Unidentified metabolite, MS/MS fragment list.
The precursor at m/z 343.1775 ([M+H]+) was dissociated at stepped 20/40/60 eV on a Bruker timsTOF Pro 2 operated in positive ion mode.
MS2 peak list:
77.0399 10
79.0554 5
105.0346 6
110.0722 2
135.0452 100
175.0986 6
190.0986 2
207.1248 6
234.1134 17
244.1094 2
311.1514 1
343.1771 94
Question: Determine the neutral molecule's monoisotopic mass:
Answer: 342.1692
Question: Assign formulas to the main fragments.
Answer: 234.1134 C13H16NO3+; 207.1248 C10H15N4O+; 175.0986 C9H11N4+; 135.0452 C8H7O2+; 77.0399 C6H5+
Question: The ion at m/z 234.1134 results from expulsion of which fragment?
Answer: C5H7N3
Question: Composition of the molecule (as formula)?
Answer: C18H22N4O3
Question: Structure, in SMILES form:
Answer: COC1CC(c2nc(C3CC3)n[nH]2)N(Cc2cccc3c2OCO3)C1
